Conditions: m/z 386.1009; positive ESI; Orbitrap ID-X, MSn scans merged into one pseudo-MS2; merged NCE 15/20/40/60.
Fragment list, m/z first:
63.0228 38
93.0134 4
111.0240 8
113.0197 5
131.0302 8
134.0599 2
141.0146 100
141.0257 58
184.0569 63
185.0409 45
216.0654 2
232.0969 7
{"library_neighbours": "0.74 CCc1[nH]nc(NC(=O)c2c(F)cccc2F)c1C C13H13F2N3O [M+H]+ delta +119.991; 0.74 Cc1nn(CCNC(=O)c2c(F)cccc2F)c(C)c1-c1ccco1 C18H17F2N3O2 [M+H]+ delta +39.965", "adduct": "[M+H]+", "candidate_formulas": "C15H20Cl2F3N3O (+0.2 ppm), C18H15F4NO4 (-0.3 ppm), C11H15F4N7O2S (-2.0 ppm), C15H16F5NO5 (-3.2 ppm); 76 CHNOPSFCl formulas within 5 ppm", "formula": "C18H15F4NO4", "groups": "ester, amide, benzene ring, aryl fluoride", "smiles": "O=C(NCCOCCOC(=O)c1ccc(F)c(F)c1)c1ccc(F)c(F)c1"}
